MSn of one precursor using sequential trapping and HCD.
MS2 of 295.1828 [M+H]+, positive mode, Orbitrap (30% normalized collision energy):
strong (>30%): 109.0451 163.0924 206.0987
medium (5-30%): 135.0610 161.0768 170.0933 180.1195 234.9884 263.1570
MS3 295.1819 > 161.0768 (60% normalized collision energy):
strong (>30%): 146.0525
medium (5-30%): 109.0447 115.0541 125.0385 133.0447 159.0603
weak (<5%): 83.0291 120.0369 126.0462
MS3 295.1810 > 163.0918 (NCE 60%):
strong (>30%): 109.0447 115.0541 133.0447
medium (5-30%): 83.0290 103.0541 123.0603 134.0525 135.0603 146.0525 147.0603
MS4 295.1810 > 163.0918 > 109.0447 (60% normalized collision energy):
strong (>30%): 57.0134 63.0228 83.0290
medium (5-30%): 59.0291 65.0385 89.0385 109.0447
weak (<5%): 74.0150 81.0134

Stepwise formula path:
C16H24FN2O2+ -(C5H14N2O2)-> C11H10F+
C16H24FN2O2+ -(C5H12N2O2)-> C11H12F+ -(C4H6)-> C7H6F+
{"formula": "C16H23FN2O2", "smiles": "C(OC)C(C)NC(=O)N1CCC(Cc2ccc(F)cc2)C1"}
